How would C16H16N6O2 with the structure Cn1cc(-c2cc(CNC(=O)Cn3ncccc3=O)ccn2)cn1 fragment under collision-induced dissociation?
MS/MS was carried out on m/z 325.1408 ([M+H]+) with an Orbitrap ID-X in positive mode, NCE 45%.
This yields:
204.0744 31
189.1135 52 C10H13N4+
188.1058 33
187.0979 13 C10H11N4+
148.0866 43
137.0344 40 C6H5N2O2+
109.0393 100 C5H5N2O+
97.0393 23 C4H5N2O+
